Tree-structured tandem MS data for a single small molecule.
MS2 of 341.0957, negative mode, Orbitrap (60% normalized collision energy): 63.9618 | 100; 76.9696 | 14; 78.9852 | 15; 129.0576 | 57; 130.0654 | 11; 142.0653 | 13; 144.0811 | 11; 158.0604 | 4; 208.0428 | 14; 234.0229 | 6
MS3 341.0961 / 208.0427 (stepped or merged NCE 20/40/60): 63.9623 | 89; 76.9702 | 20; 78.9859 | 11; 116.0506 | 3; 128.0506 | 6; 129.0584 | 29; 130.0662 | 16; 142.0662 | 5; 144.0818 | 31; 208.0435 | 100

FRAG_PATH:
C18H17N2O3S-, minus C8H7NO gives C10H10NO2S-
ADDUCT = [M-H]-
FORMULA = C18H18N2O3S
SMILES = Cc1ccc(NC(=O)CS(=O)(=O)c2cn(C)c3ccccc23)cc1
